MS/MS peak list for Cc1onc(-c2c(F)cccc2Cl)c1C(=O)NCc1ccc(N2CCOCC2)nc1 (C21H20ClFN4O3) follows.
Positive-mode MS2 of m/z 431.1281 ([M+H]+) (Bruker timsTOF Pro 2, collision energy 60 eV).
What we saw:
77.039: 6,
85.053: 11,
92.050: 11,
93.057: 8,
105.058: 9,
106.065: 52,
119.061: 9,
120.070: 18,
132.069: 45,
133.040: 14,
133.076: 41,
134.084: 43,
147.092: 7,
168.002: 14,
176.082: 100,
177.101: 78,
178.108: 13,
195.996: 21,
202.098: 6,
220.108: 26
Ion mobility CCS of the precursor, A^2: 203.8
